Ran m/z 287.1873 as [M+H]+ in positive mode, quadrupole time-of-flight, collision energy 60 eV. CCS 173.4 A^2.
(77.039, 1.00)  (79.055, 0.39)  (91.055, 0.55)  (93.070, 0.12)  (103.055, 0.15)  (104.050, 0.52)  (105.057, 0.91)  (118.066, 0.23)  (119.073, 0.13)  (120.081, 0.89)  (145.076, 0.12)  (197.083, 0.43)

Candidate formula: C16H22N4O. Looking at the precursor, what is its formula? C16H23N4O+. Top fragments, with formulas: 197.083 C11H9N4+, 120.081 C8H10N+, 118.066 C8H8N+, 105.057 C7H7N+, 104.050 C7H6N+, 91.055 C7H7+, 79.055 C6H7+, 77.039 C6H5+. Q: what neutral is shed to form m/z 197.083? C5H14O. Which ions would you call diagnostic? 77.039 = phenyl. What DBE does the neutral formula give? 8. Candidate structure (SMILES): n1(CC(C)C)nccc1NC(=O)c1cccc(N(C)C)c1. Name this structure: 3-(dimethylamino)-N-[1-(2-methylpropyl)-1H-pyrazol-5-yl]benzamide.
